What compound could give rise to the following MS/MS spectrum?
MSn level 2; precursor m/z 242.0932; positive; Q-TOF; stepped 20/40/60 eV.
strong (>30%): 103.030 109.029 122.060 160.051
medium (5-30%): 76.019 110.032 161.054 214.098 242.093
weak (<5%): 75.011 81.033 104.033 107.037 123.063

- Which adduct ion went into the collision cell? [M+H]+
- Neutral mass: 241.0851
- Neutral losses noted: CO (carbon monoxide) to 214.098
- What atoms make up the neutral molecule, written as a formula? C13H11N3O2
- Structure, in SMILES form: N(C)(C(=O)c1occc1C)c1cc(C#N)ccn1
- Molecule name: N-(4-cyanopyridin-2-yl)-N,3-dimethylfuran-2-carboxamide
